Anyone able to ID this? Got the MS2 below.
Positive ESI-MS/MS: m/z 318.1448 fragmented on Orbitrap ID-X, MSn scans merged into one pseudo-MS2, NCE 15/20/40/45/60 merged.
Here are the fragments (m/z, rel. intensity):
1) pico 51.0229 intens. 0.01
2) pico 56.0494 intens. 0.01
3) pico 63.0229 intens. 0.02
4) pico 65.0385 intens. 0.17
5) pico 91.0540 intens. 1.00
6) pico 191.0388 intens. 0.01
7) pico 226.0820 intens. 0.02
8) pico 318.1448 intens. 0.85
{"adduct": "[M+H]+", "precursor_ion": "C16H20N3O4+", "fragments": "91.0540 C7H7+, 65.0385 C5H5+", "diagnostic_ions": "91.0540 = benzyl/tropylium", "formula": "C16H19N3O4", "groups": "carboxylic acid, imide, tertiary amine, urea, benzene ring, piperidine", "smiles": "O=C(O)CN1C(=O)NC2(CCN(Cc3ccccc3)CC2)C1=O", "name": "(8-Benzyl-2,4-dioxo-1,3,8-triaza-spiro[4.5]dec-3-yl)-acetic acid"}
